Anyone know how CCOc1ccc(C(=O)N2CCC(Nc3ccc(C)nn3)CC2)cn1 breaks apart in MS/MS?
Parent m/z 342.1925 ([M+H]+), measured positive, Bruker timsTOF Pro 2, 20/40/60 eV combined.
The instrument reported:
mz 66.0336; rel 2 / mz 94.0292; rel 20 / mz 110.0714; rel 4 / mz 122.0241; rel 100 / mz 150.0554; rel 64 / mz 259.1192; rel 2 / mz 342.1930; rel 73
Collision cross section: 186.5
